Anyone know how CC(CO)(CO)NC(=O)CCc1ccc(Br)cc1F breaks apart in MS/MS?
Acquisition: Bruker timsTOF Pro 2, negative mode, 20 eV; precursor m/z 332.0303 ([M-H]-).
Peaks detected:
78.9186|7 "Br-";221.9936|2;223.9722|34 "C9H7BrNO-";224.9554|27
244.9631|3;282.0112|7 "C12H13BrNO2-";312.0240|100 "C13H15BrNO3-";332.0304|81 "C13H16BrFNO3-"
Collision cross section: 167.7
